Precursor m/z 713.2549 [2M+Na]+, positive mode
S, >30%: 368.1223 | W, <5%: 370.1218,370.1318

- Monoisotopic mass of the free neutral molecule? 345.1325
- Determine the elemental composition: C17H19N3O5
- Deduce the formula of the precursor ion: C34H38N6NaO10+
- Instrument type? Bruker timsTOF Pro 2
- Collision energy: 20 eV
- CCS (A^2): 267.0
